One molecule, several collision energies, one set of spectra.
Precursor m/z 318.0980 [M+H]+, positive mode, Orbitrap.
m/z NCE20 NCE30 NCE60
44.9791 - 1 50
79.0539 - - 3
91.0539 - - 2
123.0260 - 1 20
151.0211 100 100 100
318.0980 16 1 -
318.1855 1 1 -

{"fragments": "151.0211 C8H7OS+; 123.0260 C7H7S+; 44.9791 CHS+", "formula": "C17H19NOS2", "smiles": "CSc1ccccc1C(=O)N1CCC(c2cccs2)CC1"}
